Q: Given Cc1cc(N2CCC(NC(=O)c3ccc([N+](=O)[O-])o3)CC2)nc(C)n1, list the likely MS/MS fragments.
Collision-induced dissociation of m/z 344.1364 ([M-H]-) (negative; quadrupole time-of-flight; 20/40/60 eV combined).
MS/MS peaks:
[65.0042]=15.1 [C4HO-] [82.0060]=3.1 [112.0041]=100.0 [C4H2NO3-] [297.1331]=2.1 [C16H17N4O2-] [344.1373]=13.7 [C16H18N5O4-]
CCS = 192.4
